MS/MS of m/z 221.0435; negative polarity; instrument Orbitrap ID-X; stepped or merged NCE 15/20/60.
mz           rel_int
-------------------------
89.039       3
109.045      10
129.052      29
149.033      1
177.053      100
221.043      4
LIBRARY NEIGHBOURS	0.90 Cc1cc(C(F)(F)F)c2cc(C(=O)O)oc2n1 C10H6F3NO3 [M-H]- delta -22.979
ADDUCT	[M-H]-
NEUTRAL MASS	222.0504
CANDIDATE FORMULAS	C9H9F3O3 (+1.8 ppm), C7H6N6O3 (+2.9 ppm), C6H10F4O4 (-3.4 ppm), C5H8F2N6S (+3.8 ppm), C7H14N2O2S2 (+5.0 ppm); 8 CHNOPSFCl formulas within 5 ppm
FORMULA	C9H9F3O3
FRAGMENTS	177.053 C8H8F3O-, 129.052 C7H7F2-, 89.039 C7H5-
SMILES	c1(C(=O)O)c(C(F)(F)F)coc1C(C)C
